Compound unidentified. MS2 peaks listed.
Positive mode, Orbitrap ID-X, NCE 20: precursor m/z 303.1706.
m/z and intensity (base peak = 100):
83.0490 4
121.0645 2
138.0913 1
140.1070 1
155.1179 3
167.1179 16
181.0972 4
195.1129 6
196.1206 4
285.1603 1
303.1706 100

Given [M+H]+, one obtains M = 303.1706 - 1.0073 = 302.1633 Da.
Tolerance 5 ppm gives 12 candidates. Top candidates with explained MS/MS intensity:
C8H24FN6O3P +0.6 ppm, 75%
C17H22N2O3 +0.9 ppm, 100%
C14H23FN2O4 -2.9 ppm, 97%
C12H23ClN6O +3.8 ppm, 77%
C11H23N6O2P +4.3 ppm, 97%
Formula C17H22N2O3 matches the most product ion signal (+0.9 ppm, 8 rings plus double bonds).
The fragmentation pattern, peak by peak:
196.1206 C10H16N2O2+, loss of C7H7O
195.1129 C10H15N2O2+, loss of C7H8O
181.0972 C9H13N2O2+, loss of C8H10O
167.1179 C9H15N2O+, loss of C8H8O2
83.0490 C5H7O+, loss of C12H16N2O2
With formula C17H22N2O3, the structure that explains the spectrum is Cc1ccccc1OCC(=O)NN=C1CC(=O)CC(C)(C)C1.
